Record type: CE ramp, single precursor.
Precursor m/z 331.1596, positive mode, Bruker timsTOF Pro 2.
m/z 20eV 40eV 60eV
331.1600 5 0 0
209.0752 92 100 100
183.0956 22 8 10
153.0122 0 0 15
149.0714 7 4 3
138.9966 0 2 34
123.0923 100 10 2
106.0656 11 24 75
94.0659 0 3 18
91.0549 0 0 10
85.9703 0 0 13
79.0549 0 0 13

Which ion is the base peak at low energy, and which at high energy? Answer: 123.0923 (C7H11N2+) and 209.0752 (C10H13N2OS+), respectively.
Precursor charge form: [M+H]+. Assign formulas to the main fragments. 209.0752 C10H13N2OS+; 183.0956 C9H15N2S+; 153.0122 C6H5N2OS+; 138.9966 C5H3N2OS+; 123.0923 C7H11N2+; 106.0656 C7H8N+; 94.0659 C6H8N+. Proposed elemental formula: C17H22N4OS. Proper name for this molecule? 3-{4H,5H,6H,7H,8H,9H-cycloocta[d][1,3]thiazol-2-yl}-1-[2-(pyridin-2-yl)ethyl]urea. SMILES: C1CCCCCc2sc(NC(=O)NCCc3ccccn3)nc21.
